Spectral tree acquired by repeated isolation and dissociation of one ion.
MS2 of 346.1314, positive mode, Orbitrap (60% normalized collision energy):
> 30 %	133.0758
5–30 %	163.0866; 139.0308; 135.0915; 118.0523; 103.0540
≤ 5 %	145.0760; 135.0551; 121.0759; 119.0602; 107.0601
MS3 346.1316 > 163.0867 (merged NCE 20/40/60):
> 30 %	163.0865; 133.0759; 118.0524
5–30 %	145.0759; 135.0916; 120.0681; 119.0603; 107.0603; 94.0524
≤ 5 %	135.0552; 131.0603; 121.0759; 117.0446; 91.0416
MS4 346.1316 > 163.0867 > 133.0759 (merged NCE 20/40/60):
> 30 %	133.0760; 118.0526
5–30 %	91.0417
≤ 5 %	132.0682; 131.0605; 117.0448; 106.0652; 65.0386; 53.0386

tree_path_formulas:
C18H21ClN3O2+ -(C9H10ClNO)-> C9H11N2O+ -(CH2O)-> C8H9N2+
Adduct: [M+H]+
Formula: C18H20ClN3O2
Smiles: O=C(CCc1cccc(Cl)c1)NC1(c2ncccn2)CCOCC1
